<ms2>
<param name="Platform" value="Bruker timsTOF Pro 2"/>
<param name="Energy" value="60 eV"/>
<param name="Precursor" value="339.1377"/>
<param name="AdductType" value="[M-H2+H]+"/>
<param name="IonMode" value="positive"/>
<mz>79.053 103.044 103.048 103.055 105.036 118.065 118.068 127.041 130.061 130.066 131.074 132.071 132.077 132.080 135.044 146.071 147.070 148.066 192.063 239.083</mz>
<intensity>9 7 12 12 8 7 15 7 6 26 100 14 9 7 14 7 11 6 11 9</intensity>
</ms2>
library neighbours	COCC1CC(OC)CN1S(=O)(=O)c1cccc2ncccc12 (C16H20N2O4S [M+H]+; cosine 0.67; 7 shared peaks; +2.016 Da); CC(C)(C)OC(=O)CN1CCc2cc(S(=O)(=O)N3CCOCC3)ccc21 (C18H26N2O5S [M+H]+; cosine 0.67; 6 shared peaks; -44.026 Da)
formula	C16H24N2O4S
fragments	131.074 C9H9N+; 130.066 C9H8N+; 118.065 C8H8N+; 103.055 C8H7+
smiles	CN(C)S(=O)(=O)c1ccc2c(c1)CCN2CC(=O)OC(C)(C)C
